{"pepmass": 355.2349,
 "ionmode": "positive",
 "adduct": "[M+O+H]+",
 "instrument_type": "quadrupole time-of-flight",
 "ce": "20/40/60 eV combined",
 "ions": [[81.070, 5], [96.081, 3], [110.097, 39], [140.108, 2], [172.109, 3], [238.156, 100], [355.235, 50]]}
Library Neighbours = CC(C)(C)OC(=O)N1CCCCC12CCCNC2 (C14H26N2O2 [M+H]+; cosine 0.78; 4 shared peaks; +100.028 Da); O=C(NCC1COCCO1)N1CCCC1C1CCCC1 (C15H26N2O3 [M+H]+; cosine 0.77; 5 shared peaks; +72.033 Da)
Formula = C17H30N4O3
Precursor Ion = C17H31N4O4+
Fragments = 238.156 C12H20N3O2+; 110.097 C7H12N+; 81.070 C6H9+
Smiles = C1CC(N(C)CC(=O)N2CCNC(=O)C2)C(N2CCC(OC)C2)C1
